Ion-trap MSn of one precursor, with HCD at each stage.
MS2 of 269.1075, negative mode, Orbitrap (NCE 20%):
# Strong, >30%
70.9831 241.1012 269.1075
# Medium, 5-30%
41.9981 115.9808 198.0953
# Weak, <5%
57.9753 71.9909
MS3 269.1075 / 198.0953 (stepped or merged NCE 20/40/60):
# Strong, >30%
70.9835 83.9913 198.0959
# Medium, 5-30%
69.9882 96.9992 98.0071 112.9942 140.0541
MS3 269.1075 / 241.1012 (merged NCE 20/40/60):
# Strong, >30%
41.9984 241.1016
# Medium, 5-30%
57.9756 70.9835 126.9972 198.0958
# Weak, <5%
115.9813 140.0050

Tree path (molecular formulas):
C11H17N4O2S-, minus N2 gives C11H17N2O2S-
1. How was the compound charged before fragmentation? [M-H]-
2. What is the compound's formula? C11H18N4O2S
3. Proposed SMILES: CC(C)CC1COCCN1C(=O)Nc1cnns1
